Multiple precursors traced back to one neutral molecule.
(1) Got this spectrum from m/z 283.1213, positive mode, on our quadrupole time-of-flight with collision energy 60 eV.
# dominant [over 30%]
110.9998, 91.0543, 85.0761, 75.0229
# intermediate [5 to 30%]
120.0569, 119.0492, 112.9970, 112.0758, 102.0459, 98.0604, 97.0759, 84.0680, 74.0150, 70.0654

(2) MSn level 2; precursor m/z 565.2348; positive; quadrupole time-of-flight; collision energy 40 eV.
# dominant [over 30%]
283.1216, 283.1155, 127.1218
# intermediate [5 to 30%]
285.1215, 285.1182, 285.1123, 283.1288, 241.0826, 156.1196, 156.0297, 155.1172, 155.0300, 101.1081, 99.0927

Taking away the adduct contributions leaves 282.1140 from 283.1213 as [M+H]+, 282.1138 from 565.2348 as [2M+H]+.
Formula	C14H19ClN2O2
Fragments	from the [M+H]+ precursor, 110.9998 C6H4Cl+, 98.0604 C5H8NO+, 91.0543 C7H7+, 85.0761 C4H9N2+, 75.0229 C6H3+
Smiles	CC1CN(C(=O)C(C)Oc2ccccc2Cl)CCN1
